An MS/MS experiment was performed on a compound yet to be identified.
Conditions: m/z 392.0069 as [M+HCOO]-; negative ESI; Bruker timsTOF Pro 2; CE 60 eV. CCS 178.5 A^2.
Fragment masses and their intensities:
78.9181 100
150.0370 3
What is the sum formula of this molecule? C12H12BrF2N3O2. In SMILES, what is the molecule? CNC(=O)NC1CN(C(=O)c2cc(F)cc(Br)c2F)C1.
